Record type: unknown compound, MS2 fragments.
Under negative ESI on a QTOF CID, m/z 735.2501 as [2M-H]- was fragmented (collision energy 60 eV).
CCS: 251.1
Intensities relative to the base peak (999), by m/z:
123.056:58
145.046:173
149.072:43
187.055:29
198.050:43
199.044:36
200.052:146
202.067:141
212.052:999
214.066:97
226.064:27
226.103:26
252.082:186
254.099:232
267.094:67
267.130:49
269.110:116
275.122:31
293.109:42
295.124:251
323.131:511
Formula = C19H17FN4O3
Smiles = n1(C2CCCN(C(=O)c3ccc(F)c4ccccc34)C2)cc(C(=O)O)nn1
Name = 1-[1-(4-fluoronaphthalene-1-carbonyl)piperidin-3-yl]-1H-1,2,3-triazole-4-carboxylic acid
